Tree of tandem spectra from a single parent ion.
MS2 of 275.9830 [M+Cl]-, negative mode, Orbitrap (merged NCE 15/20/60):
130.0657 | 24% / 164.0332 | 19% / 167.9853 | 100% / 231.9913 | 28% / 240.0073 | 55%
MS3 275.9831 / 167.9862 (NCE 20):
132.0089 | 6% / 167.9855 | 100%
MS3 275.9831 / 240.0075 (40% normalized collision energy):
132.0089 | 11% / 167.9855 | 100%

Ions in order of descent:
C10H8Cl2NO4-, minus C3H5ClO2 gives C7H3ClNO2-
C10H8Cl2NO4-, minus ClH gives C10H7ClNO4-
FORMULA	C10H8ClNO4
SMILES	n1(CCC(=O)O)c(=O)oc2cc(Cl)ccc21
